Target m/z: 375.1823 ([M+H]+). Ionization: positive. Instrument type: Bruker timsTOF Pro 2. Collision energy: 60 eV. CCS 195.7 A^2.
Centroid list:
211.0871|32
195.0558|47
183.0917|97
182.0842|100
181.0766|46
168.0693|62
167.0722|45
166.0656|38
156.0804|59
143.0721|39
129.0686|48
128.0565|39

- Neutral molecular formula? C22H22N4O2
- SMILES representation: CN1CCOc2ccc(NC(=O)c3cnn(-c4ccccc4)c3C3CC3)cc21
